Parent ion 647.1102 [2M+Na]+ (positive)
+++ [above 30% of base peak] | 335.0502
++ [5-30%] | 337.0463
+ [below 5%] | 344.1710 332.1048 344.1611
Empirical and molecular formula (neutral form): C13H16N2O3S2. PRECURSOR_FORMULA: C26H32N4NaO6S4+. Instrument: Bruker timsTOF Pro 2. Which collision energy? 20 eV. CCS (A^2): 247.2.
